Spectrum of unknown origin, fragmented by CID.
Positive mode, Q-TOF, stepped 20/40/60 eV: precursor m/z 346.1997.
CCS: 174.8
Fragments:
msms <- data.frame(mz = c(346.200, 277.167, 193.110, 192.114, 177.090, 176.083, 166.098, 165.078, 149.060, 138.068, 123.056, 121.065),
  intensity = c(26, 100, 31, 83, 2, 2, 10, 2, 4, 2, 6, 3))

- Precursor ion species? [M+H]+
- Empirical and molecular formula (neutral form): C16H23N7O2
- Deduced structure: COc1cc(C)nc(N2CCN(C(=O)CCCn3cncn3)CC2)n1
